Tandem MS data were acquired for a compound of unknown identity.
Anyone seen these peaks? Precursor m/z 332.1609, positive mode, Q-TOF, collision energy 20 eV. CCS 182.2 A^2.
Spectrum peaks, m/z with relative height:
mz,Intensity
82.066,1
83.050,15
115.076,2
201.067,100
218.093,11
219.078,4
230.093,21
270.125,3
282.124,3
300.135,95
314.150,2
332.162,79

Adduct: [M+H]+
Formula: C17H21N3O4
Smiles: COc1ccc(-c2cc(C(=O)NC3COCCC3OC)[nH]n2)cc1
